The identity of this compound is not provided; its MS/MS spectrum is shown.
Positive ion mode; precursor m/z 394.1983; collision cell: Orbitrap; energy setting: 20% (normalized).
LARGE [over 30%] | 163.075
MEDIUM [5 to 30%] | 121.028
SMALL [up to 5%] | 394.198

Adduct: [M+H]+
Formula: C20H23N7O2
Rdbe: 13
Groups: amide, benzene ring, piperazine
Smiles: CC(C)Oc1ccc(C(=O)N2CCN(c3ccc(-n4cncn4)nn3)CC2)cc1
